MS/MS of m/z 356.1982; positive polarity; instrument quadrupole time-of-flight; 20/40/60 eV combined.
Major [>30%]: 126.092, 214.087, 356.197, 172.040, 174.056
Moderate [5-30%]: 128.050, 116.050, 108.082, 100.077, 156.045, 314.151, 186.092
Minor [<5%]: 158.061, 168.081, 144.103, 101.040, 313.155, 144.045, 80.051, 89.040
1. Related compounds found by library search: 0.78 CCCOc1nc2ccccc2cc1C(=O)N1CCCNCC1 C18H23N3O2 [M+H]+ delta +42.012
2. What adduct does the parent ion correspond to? [M+H]+
3. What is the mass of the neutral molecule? 355.1896
4. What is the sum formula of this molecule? C20H25N3O3
5. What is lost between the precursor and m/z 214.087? C7H14N2O
6. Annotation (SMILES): CCCOc1nc2ccccc2cc1C(=O)N1CC(N2CCC(O)C2)C1
7. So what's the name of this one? (3R)-1-[1-(2-propoxyquinoline-3-carbonyl)azetidin-3-yl]pyrrolidin-3-ol
